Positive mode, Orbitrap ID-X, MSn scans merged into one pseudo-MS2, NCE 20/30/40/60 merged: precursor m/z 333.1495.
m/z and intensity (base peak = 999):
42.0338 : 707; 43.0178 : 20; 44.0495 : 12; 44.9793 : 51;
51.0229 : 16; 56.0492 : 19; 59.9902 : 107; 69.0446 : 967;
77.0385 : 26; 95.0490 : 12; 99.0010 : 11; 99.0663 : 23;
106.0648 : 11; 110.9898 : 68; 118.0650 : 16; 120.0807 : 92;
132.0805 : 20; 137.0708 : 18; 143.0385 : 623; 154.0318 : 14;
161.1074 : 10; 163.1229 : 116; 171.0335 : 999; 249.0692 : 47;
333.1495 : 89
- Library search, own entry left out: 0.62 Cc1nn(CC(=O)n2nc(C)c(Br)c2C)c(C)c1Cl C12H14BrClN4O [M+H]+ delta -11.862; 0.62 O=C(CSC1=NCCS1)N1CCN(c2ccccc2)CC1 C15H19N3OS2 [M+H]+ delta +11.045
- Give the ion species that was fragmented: [M+H]+
- So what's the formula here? C15H20N6OS
- Fragment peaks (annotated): 171.0335 C5H7N4OS+, 143.0385 C4H7N4S+, 42.0338 C2H4N+
- Give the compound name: 2-[(4-amino-5-methyl-4H-1,2,4-triazol-3-yl)sulfanyl]-1-(4-phenylpiperazin-1-yl)ethanone
- Proposed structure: c1ccccc1N1CCN(C(=O)CSc2nnc(C)n2N)CC1
